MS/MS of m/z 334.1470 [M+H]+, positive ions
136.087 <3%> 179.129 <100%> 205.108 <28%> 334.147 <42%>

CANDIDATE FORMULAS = C10H19N7O6 (+0.1 ppm), C8H21F2N7O3S (+0.8 ppm), C16H17F2N5O (-1.2 ppm), C12H26Cl2FN3O2 (+3.3 ppm); 23 CHNOPSFCl formulas within 5 ppm
FORMULA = C16H17F2N5O
GROUPS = urea, benzene ring, piperazine, aryl fluoride
SMILES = Cc1ccc(N2CCN(C(=O)Nc3cc(F)cc(F)c3)CC2)nn1
INSTRUMENT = Orbitrap ID-X
COLLISION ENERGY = NCE 20
